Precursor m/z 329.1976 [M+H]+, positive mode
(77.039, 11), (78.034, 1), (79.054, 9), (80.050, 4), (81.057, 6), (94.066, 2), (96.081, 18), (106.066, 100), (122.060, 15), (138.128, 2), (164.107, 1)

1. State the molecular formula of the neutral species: C18H24N4O2
2. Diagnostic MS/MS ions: 77.039 = phenyl
3. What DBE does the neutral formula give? 9
4. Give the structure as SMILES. Cc1cc(C(=O)NCc2ccc(NC(N)=O)cc2)c(C)n1C(C)C
5. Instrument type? Bruker timsTOF Pro 2
6. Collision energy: 60 eV
7. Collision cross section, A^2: 188.9
